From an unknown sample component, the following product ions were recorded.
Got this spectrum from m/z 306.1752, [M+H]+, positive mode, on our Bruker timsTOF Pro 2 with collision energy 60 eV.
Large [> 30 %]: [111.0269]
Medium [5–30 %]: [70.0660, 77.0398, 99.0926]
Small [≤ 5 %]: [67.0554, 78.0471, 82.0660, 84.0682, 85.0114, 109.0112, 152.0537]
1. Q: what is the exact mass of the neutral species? 305.1674
2. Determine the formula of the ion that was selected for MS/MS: C15H24N5S+
3. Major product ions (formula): 111.0269 C6H7S+, 99.0926 C5H11N2+, 78.0471 C6H6+, 70.0660 C4H8N+
4. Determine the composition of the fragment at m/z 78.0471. C6H6+
5. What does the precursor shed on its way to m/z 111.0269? C9H17N5
6. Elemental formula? C15H23N5S
7. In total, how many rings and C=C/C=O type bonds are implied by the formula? 7
8. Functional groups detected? tertiary amine; piperazine; thiophene
9. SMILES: Cc1nnc(CN2CCN(C(C)c3ccsc3)CC2)n1C
